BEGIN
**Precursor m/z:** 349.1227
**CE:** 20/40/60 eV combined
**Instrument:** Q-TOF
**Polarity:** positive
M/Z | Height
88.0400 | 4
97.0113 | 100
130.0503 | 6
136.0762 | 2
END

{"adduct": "[M+H]+", "candidate_formulas": "C12H23F2O7P (+1.4 ppm), C14H19ClF2N4O2 (-3.0 ppm), C17H20N2O4S (+3.0 ppm), C23H15F3 (+8.2 ppm), C17H17FN2O5 (+9.4 ppm); 95 CHNOPSFCl formulas within 10 ppm", "formula": "C17H20N2O4S", "fragments": "130.0503 C5H8NO3+; 97.0113 C5H5S+; 88.0400 C3H6NO2+", "name": "methyl N-{2-[(4-methoxyphenyl)[(thiophen-2-yl)methyl]carbamoyl]ethyl}carbamate", "smiles": "COC(=O)NCCC(=O)N(Cc1cccs1)c1ccc(OC)cc1"}
